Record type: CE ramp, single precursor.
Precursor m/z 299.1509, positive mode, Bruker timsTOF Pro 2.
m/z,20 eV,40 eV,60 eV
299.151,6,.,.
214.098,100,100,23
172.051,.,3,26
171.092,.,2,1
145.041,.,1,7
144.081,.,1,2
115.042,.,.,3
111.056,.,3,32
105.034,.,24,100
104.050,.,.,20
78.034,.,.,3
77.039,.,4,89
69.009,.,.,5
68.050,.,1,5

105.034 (C7H5O+) becomes the base peak at high energy, while 214.098 (C12H12N3O+) holds that role at low energy.
{"adduct": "[M+H]+", "formula": "C16H18N4O2", "smiles": "C1(NC(=O)C2CCCN2c2noc(-c3ccccc3)n2)CC1"}
